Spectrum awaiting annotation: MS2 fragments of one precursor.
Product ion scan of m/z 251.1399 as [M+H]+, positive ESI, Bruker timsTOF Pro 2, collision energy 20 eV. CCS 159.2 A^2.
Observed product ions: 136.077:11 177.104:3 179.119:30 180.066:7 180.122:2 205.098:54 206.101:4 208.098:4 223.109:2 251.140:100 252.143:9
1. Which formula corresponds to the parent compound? C13H18N2O3
2. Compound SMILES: CCOC(=O)N1CCN(c2ccccc2O)CC1
